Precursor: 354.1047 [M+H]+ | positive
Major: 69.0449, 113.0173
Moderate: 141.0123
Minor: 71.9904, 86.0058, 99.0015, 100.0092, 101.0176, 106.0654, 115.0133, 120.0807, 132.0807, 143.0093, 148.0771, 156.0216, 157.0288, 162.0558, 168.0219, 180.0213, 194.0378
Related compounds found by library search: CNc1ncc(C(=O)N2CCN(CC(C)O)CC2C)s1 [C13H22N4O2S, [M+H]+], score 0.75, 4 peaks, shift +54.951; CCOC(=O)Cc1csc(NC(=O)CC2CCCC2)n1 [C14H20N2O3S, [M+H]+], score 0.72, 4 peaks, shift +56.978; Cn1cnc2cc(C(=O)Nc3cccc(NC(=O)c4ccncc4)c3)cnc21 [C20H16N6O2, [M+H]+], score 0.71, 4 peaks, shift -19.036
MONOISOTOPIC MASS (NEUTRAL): 353.0965
Formulas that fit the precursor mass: C16H20ClN3O2S (+2.7 ppm), C14H16F5N3S (-3.1 ppm), C9H23Cl2FN5O2P (+6.7 ppm), C17H15N5O2S (+7.9 ppm), C13H20FNO7S (+8.4 ppm); 97 CHNOPSFCl formulas within 10 ppm
Candidate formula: C16H20ClN3O2S
Elemental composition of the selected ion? C16H21ClN3O2S+
Peak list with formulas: 141.0123 C5H5N2OS+, 113.0173 C4H5N2S+, 100.0092 C3H4N2S+, 99.0015 C3H3N2S+, 71.9904 C2H2NS+, 69.0449 C3H5N2+
Unsaturation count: 8
Can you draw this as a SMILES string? COc1cc(Cl)c(C)cc1NC(=O)CSc1nccn1C(C)C
Instrument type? Bruker timsTOF Pro 2
CE: 60 eV
Collision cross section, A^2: 190.0
